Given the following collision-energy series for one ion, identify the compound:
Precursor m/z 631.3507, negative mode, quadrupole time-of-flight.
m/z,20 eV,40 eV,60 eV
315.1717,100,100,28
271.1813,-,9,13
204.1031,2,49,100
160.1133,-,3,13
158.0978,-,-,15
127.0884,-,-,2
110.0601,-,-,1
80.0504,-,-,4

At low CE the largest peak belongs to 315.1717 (C18H23N2O3-); by high CE, 204.1031 (C12H14NO2-) is largest.
- PRECURSOR_TYPE: [2M-H]-
- Main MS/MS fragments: 315.1717 C18H23N2O3-; 271.1813 C17H23N2O-; 204.1031 C12H14NO2-; 160.1133 C11H14N-; 158.0978 C11H12N-
- Determine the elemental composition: C18H24N2O3
- Top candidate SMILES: CC1CC1CNC(=O)N1CCC(c2ccccc2C(=O)O)CC1
